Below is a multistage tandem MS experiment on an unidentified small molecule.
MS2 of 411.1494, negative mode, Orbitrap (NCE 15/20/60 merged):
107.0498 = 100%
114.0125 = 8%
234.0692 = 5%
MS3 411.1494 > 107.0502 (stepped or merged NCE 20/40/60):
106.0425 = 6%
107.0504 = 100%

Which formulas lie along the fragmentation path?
C21H23N4O3S- -(C14H16N4O2S)-> C7H7O-
Question: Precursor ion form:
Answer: [M-H]-
Question: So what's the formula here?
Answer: C21H24N4O3S
Question: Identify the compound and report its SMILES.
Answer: COc1ccc(CNC(=O)CSc2nnc(COc3ccccc3C)n2C)cc1
Question: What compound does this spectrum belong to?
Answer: N-(4-methoxybenzyl)-2-({4-methyl-5-[(2-methylphenoxy)methyl]-4H-1,2,4-triazol-3-yl}sulfanyl)acetamide
